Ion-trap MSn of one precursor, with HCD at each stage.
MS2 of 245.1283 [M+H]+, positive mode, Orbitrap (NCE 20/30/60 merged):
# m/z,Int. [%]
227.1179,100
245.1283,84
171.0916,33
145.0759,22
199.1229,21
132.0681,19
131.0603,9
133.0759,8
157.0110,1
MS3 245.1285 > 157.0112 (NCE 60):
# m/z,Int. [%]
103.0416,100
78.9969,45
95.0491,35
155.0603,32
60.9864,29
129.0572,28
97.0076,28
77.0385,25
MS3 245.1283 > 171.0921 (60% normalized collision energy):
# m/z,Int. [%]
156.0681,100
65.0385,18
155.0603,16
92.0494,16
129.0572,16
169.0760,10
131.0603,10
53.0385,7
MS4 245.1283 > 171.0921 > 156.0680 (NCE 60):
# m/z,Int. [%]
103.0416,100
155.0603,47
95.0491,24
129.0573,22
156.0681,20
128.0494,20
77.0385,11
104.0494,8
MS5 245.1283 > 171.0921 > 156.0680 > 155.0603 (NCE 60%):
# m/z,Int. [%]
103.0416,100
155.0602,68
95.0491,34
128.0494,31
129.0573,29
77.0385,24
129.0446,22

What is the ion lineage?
C14H17N2O2+ -(C3H6O2)-> C11H11N2+ -(CH3)-> C10H8N2+ -(H)-> C10H7N2+
- What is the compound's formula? C14H16N2O2
- Which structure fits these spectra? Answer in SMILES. O=C(O)C1CCCCC1c1nc2ccccc2[nH]1
